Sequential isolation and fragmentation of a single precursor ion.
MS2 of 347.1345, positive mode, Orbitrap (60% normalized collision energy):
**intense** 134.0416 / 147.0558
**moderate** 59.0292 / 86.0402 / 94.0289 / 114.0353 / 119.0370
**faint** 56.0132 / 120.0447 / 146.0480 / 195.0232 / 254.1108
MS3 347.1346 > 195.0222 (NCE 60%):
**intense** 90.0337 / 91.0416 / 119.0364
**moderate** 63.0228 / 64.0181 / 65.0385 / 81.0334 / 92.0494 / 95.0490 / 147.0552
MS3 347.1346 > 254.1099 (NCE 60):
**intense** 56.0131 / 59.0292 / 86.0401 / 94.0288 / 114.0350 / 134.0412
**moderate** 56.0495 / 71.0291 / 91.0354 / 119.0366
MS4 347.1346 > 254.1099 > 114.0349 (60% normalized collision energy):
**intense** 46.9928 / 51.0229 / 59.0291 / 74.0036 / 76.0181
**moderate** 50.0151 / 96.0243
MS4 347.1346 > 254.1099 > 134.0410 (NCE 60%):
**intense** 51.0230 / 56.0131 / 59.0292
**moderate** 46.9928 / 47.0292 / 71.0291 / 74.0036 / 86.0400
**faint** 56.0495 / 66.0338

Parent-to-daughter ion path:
C14H21F2N4O2S+ -(C6H14F2N2)-> C8H7N2O2S+
Question: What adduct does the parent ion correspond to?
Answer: [M+H]+
Question: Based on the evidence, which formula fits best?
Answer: C14H20F2N4O2S
Question: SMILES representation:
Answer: CN=S(=O)(c1ccc(NC(=O)N2CCC(F)(F)C2)cc1)N(C)C
